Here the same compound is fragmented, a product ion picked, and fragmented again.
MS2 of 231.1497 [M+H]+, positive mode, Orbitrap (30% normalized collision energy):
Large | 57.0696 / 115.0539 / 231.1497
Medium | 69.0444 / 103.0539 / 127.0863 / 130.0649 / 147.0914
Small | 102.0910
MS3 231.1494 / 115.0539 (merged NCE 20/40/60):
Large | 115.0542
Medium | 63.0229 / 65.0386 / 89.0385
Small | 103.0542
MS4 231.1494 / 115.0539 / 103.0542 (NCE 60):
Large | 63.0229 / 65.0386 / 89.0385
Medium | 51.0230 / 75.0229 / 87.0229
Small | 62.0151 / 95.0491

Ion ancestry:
C14H19N2O+, minus C5H12N2O gives C9H7+, minus C gives C8H7+
Elemental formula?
C14H18N2O
Deduced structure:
CC(C)(C)C(=O)N1N=CCC1c1ccccc1
